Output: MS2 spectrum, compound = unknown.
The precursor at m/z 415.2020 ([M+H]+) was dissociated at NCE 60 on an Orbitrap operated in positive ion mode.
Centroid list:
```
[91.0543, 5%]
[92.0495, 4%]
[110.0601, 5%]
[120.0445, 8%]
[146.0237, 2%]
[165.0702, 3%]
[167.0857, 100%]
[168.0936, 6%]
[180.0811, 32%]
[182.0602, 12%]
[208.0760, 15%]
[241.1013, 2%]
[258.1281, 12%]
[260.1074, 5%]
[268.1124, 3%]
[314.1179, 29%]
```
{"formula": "C26H26N2O3", "smiles": "O=C(NCC1CCCO1)c1cccc(NC(=O)C(c2ccccc2)c2ccccc2)c1", "name": "3-[(diphenylacetyl)amino]-N-(tetrahydro-2-furanylmethyl)benzamide"}
